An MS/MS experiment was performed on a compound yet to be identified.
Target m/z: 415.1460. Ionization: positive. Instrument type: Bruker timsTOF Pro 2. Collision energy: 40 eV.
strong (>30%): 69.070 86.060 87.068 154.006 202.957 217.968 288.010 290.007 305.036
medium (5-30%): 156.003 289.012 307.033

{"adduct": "[M+H]+", "neutral_mass": "414.1380", "fragments": "288.010 C11H11ClNO4S+; 154.006 C7H5ClNO+; 87.068 C4H9NO+; 86.060 C4H8NO+; 69.070 C5H9+", "formula": "C19H27ClN2O4S", "groups": "amide, sulfonamide, benzene ring, morpholine, aryl chloride, long alkyl chain", "name": "2-chloro-N-cyclooctyl-5-(morpholine-4-sulfonyl)benzamide", "smiles": "O=C(NC1CCCCCCC1)c1cc(S(=O)(=O)N2CCOCC2)ccc1Cl"}
